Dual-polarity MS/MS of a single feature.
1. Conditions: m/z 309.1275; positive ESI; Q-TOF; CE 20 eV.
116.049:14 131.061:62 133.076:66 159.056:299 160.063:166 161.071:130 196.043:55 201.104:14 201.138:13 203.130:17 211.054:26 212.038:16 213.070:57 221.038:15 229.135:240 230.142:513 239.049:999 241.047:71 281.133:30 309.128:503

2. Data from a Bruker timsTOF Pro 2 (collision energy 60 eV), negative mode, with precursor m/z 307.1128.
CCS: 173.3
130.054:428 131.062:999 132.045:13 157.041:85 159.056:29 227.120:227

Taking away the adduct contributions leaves 308.1202 from 309.1275 as [M+H]+, 308.1201 from 307.1128 as [M-H]-.
FORMULA	C15H20N2O3S
FRAGMENTS	from the [M+H]+ precursor, 239.049 C10H11N2O3S+; 230.142 C14H18N2O+; 229.135 C14H17N2O+; 160.063 C9H8N2O+; 159.056 C9H7N2O+
SMILES	CC(C(=O)Nc1cccc2c1CCN2S(C)(=O)=O)C1CC1
